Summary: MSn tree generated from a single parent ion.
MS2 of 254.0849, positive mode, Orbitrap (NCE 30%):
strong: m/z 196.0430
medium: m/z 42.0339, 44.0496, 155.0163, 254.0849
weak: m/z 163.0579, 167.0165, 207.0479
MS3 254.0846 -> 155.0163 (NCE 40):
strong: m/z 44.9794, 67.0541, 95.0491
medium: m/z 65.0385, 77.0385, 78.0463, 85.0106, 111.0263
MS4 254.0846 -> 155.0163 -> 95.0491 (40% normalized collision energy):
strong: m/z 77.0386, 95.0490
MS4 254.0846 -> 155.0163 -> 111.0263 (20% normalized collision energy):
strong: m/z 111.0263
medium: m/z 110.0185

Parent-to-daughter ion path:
C12H16NO3S+ -(C5H9NO)-> C7H7O2S+ -(COS)-> C6H7O+
C12H16NO3S+ -(C5H9NO)-> C7H7O2S+ -(CO2)-> C6H7S+
What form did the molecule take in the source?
[M+H]+
Best-fit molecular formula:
C12H15NO3S
Structure, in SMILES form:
O=C(O)c1cc2c(s1)C1(CCNCC1)OCC2
Identify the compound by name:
4',5'-dihydrospiro[piperidine-4,7'-thieno[2,3-c]pyran]-2'-carboxylic acid
